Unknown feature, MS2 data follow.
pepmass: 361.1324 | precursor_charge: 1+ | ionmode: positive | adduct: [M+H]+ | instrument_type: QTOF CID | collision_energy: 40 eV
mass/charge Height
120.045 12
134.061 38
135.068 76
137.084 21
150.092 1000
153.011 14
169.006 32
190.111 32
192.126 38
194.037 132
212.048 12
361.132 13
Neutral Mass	360.1241
Precursor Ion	C19H22ClN2O3+
Fragments	194.037 C10H9ClNO+; 150.092 C9H12NO+; 134.061 C8H8NO+
Formula	C19H21ClN2O3
Rdbe	10
Groups	carboxylic acid, methoxy, tertiary amine, aniline nitrogen, benzene ring, piperazine, aryl chloride
Smiles	COc1ccccc1N1CCN(Cc2c(Cl)cccc2C(=O)O)CC1
